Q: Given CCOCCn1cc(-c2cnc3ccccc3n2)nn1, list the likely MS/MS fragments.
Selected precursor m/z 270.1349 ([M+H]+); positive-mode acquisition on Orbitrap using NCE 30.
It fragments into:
45.034 662 | 73.065 145 | 142.123 76 | 169.063 154 | 170.071 1000 | 196.087 125 | 213.090 123 | 270.135 178
